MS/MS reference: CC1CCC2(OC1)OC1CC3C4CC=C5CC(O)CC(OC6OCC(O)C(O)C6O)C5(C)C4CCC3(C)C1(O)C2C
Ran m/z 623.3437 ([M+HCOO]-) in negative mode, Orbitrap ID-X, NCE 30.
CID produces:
strong (>30%): 44.9978 [CHO2-] 71.0135 [C3H3O2-]
medium (5-30%): 85.0293 [C4H5O2-] 131.0343 [C5H7O4-]
